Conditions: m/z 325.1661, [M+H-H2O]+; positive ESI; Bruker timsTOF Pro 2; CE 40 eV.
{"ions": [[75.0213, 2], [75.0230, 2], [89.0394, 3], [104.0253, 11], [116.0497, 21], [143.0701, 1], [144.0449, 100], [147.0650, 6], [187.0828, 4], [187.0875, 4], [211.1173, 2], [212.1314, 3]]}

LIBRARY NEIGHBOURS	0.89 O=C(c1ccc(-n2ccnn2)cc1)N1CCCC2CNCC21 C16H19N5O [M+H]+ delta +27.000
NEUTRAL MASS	342.1692
FORMULA	C18H22N4O3
FRAGMENTS	144.0449 C9H6NO+, 116.0497 C8H6N+
SMILES	O=C(c1ccc(-n2ccnn2)cc1)N1CCOCC1C1CCCC1O
